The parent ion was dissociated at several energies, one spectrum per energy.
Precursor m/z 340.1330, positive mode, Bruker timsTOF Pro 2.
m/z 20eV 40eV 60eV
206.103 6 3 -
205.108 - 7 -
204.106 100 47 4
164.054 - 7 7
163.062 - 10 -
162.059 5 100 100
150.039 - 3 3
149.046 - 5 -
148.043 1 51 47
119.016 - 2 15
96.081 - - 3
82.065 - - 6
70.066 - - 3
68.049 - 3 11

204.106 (C9H18NO2S+) is most intense at low collision energy but is overtaken by 162.059 (C6H12NO2S+) at high collision energy.
Q: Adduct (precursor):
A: [M+H]+
Q: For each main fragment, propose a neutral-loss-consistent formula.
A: 204.106 C9H18NO2S+, 162.059 C6H12NO2S+, 148.043 C5H10NO2S+, 119.016 C4H7O2S+, 68.049 C4H6N+
Q: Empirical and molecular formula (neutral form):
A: C15H21N3O4S
Q: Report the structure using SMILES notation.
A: CCCCN(Cc1nc(-c2ccoc2)no1)C1CCS(=O)(=O)C1
Q: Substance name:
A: 3-[butyl({[3-(furan-3-yl)-1,2,4-oxadiazol-5-yl]methyl})amino]-1lambda6-thiolane-1,1-dione
